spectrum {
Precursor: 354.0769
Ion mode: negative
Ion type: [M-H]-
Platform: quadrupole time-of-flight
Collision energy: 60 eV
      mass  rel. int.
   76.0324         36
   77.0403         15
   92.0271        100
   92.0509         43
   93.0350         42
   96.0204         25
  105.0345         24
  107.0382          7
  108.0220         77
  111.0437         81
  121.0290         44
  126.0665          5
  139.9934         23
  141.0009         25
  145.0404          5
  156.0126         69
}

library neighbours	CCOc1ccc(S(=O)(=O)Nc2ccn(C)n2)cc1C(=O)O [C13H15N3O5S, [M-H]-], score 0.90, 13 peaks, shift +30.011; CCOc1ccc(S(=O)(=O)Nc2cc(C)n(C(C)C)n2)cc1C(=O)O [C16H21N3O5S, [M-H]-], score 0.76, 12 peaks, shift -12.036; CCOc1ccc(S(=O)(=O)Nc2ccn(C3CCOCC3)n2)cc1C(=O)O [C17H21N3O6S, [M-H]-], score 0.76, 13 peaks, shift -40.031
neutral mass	355.0838
candidate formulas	C14H17N3O6S (+1.0 ppm), C13H15FN5O4P (-1.1 ppm), C11H22Cl2F3N3S (-6.1 ppm), C18H17N3OS2 (+8.1 ppm), C17H19F2NOS2 (-9.7 ppm); 114 CHNOPSFCl formulas within 10 ppm
formula	C14H17N3O6S
precursor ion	C14H16N3O6S-
smiles	CCOc1ccc(S(=O)(=O)Nc2cc(OC)n(C)n2)cc1C(=O)O
name	2-ethoxy-5-[(5-methoxy-1-methyl-1H-pyrazol-3-yl)sulfamoyl]benzoic acid
